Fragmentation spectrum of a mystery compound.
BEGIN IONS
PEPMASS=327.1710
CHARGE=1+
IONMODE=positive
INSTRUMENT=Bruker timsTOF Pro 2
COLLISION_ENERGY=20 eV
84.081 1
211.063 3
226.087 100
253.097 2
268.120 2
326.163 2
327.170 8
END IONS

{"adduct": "[M+H]+", "neutral_mass": "326.1630", "precursor_ion": "C19H23N2O3+", "formula": "C19H22N2O3", "rdbe": "10", "groups": "amide; alcohol; methoxy; aniline nitrogen; benzene ring", "smiles": "c1(C(=O)NC2CC(CO)C2)ccccc1Nc1ccccc1OC"}
